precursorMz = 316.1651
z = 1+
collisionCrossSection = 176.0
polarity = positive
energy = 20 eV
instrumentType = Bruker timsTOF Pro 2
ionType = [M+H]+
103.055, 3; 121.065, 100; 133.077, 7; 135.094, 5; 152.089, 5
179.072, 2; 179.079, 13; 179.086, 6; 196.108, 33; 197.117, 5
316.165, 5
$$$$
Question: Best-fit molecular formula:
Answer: C17H21N3O3
Question: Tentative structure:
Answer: Cn1cc(C(=O)NC2CCCc3occc32)c(C2CCOC2)n1
